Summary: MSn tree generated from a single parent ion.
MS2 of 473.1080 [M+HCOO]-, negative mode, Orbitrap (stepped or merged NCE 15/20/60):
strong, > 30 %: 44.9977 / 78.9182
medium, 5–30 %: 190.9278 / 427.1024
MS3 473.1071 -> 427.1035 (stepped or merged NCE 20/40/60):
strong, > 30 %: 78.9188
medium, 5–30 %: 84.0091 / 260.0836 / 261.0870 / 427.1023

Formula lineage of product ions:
C23H26BrN2O4- -(CH2O2)-> C22H24BrN2O2-
Formula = C22H25BrN2O2
Smiles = Cc1ccccc1CNC(=O)C1(C)CCCN(C(=O)c2ccccc2Br)C1
